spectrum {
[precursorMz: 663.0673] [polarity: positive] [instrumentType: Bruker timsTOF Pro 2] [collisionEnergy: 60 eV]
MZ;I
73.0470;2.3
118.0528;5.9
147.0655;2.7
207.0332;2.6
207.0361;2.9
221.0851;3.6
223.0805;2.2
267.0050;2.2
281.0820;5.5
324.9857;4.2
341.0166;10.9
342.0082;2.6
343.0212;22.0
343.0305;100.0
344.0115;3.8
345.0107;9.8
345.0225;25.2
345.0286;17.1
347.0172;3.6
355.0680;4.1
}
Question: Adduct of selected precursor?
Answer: [2M+Na]+
Question: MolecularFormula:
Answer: C15H13ClN2O2S
Question: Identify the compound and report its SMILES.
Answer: Cc1cc(C)n(S(=O)(=O)c2ccc(Cl)c3ccccc23)n1
